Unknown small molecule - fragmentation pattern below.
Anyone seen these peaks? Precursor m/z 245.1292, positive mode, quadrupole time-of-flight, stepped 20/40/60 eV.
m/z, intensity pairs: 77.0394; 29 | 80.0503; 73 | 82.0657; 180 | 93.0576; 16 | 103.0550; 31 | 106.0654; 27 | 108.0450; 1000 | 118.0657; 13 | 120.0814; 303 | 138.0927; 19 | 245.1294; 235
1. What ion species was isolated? [M+H]+
2. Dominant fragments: 120.0814 C8H10N+, 108.0450 C6H6NO+, 103.0550 C8H7+, 82.0657 C5H8N+, 80.0503 C5H6N+
3. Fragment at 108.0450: C6H6NO+
4. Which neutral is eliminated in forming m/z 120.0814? C6H7NO2
5. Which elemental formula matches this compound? C14H16N2O2
6. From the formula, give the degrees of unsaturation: 8
7. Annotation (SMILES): Cc1[nH]ccc1C(=O)Nc1ccc(CCO)cc1
